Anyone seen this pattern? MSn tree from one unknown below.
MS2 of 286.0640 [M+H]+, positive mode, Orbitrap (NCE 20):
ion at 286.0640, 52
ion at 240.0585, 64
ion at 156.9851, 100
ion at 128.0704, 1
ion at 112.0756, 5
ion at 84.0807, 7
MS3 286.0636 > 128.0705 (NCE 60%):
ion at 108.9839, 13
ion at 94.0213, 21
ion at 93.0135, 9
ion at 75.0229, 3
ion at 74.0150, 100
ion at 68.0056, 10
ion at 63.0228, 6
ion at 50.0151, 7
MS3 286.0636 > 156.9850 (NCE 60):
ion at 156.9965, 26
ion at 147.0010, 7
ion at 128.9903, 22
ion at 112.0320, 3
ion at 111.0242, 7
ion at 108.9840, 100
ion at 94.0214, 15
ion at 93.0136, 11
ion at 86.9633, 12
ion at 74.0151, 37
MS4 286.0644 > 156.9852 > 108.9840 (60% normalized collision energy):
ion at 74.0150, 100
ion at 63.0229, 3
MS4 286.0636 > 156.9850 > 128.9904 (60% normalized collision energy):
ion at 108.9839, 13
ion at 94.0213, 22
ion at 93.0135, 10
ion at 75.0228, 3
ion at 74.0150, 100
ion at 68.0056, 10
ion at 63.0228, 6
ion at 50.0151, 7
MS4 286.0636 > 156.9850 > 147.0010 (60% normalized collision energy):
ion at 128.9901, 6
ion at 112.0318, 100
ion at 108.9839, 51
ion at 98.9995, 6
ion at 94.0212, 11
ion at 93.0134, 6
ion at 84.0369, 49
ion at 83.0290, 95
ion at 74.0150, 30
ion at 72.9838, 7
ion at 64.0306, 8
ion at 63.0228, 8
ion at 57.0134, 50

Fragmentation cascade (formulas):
C13H14ClFNO3+ -(C7H4ClFO)-> C6H10NO2+
C13H14ClFNO3+ -(C6H11NO2)-> C7H3ClFO+ -(CHFO)-> C6H2Cl+
C13H14ClFNO3+ -(C6H11NO2)-> C7H3ClFO+ -(CO)-> C6H3ClF+
Q: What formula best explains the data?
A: C13H13ClFNO3
Q: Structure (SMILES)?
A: C(=O)(O)C1(C)CCN(C(=O)c2ccc(Cl)cc2F)C1
